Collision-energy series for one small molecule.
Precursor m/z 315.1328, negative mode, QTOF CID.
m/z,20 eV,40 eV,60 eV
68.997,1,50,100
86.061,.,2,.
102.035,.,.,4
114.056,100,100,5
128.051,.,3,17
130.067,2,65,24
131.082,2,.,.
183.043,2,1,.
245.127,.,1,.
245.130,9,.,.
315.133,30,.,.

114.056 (C5H8NO2-) rules the low-energy spectrum, and 68.997 (CF3-) rules the high-energy one.
Question: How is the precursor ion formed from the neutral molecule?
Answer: [M-H]-
Question: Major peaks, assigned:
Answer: 130.067 C9H8N-; 128.051 C9H6N-; 114.056 C5H8NO2-; 68.997 CF3-
Question: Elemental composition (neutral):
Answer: C15H19F3N2O2
Question: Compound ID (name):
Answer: 3-[(2R)-1-hydroxybutan-2-yl]-1-[1-(trifluoromethyl)-2,3-dihydro-1H-inden-1-yl]urea
Question: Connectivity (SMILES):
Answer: OCC(CC)NC(=O)NC1(C(F)(F)F)CCc2ccccc21
